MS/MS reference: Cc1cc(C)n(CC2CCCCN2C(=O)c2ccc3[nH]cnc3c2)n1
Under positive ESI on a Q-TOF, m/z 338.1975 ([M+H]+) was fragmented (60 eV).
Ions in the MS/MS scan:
strong (>30%): 117.0453 145.0409
medium (5-30%): 90.0346 131.0610 242.1294
weak (<5%): 98.0973
Ion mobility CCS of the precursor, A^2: 185.2
